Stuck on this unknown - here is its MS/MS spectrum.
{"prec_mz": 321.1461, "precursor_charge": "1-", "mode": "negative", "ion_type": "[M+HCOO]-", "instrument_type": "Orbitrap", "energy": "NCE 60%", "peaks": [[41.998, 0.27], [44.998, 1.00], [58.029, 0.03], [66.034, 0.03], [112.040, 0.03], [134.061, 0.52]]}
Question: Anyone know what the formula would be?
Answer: C15H20N2O3
Question: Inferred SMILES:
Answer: O=C(NCCC1(O)CCC1)Nc1cccc2c1CCO2
